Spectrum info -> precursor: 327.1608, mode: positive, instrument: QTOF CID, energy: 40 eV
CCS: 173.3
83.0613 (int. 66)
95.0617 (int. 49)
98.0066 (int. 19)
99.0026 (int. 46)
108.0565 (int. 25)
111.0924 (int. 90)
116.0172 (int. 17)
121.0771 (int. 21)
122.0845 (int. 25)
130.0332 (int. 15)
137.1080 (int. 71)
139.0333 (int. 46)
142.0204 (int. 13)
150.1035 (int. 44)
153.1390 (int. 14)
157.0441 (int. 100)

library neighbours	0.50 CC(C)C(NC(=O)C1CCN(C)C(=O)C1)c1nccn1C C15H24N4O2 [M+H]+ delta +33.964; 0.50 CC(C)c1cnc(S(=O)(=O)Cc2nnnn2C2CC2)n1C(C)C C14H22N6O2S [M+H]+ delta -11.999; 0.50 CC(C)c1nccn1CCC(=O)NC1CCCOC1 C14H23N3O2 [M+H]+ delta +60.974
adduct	[M+H]+
neutral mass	326.1525
formula	C13H22N6O2S
name	5-(1-{[1,5-bis(propan-2-yl)-1H-imidazol-2-yl]sulfonyl}ethyl)-1-methyl-1H-1,2,3,4-tetrazole
smiles	CC(C)c1cnc(S(=O)(=O)C(C)c2nnnn2C)n1C(C)C
